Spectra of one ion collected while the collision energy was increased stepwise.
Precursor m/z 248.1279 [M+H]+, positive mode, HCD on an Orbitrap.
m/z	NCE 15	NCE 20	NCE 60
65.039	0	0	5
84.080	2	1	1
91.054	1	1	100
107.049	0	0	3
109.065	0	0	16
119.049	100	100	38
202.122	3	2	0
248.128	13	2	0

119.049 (C8H7O+) dominates at low energy and 91.054 (C7H7+) at high energy.
fragments: 119.049 C8H7O+; 91.054 C7H7+
formula: C14H17NO3
name: 1-(2-METHYLBENZOYL)PIPERIDINE-2-CARBOXYLIC ACID
smiles: O=C(O)C1CCCCN1C(=O)c1ccccc1C
